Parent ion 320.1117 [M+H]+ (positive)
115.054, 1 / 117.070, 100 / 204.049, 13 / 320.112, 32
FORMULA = C15H12F3N5
NAME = N-({bicyclo[4.2.0]octa-1,3,5-trien-7-yl}methyl)-5-(trifluoromethyl)-[1,2,4]triazolo[1,5-a]pyrimidin-7-amine
SMILES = FC(F)(F)c1cc(NCC2Cc3ccccc32)n2ncnc2n1
INSTRUMENT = Orbitrap ID-X
COLLISION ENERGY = 20% (normalized)
